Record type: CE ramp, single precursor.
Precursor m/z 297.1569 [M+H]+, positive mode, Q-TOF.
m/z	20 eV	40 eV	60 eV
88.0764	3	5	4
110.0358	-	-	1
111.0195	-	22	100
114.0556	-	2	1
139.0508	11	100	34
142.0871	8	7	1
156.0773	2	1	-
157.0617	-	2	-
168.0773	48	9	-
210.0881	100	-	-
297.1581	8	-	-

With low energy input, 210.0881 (C9H12N3O3+) is the prominent product ion; with high energy input, 111.0195 (C4H3N2O2+) is.
What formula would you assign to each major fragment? 210.0881 C9H12N3O3+, 168.0773 C7H10N3O2+, 139.0508 C6H7N2O2+, 111.0195 C4H3N2O2+. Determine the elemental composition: C13H20N4O4. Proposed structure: C1CN(C(=O)CCNC(=O)c2cc(OCC)[nH]n2)CCO1.
